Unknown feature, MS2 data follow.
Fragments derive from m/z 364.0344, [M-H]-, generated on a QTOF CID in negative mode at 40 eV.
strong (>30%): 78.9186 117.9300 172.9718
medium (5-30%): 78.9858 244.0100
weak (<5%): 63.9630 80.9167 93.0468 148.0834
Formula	C12H20BrN3O3S
Name	4-bromo-N,3-diethyl-N-(1-methanesulfonylpropan-2-yl)-1H-pyrazole-5-carboxamide
Smiles	CCc1n[nH]c(C(=O)N(CC)C(C)CS(C)(=O)=O)c1Br
